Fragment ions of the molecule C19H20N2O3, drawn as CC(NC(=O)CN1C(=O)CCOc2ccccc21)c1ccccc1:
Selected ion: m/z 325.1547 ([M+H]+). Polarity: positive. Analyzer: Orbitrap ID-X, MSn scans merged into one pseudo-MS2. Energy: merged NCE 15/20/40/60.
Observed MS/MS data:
# peak_mz,relative abundance,Ion
221.092,3,C11H13N2O3+
204.066,100,C11H10NO3+
176.071,100,C10H10NO2+
122.060,68,C7H8NO+
105.070,35,C8H9+
103.054,3,C8H7+
95.049,14,C6H7O+
94.065,8,C6H8N+
79.054,4,C6H7+
77.039,6,C6H5+
67.054,2,C5H7+
65.039,5,C5H5+
55.018,68,C3H3O+
51.023,6,
